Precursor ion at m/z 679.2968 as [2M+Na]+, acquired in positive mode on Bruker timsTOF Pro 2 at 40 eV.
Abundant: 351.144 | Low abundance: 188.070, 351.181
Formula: C17H20N4O3
Groups: amide, lactam, benzene ring
Smiles: Cc1noc(C(C)(C)NC(=O)c2ccc(N3CCCC3=O)cc2)n1
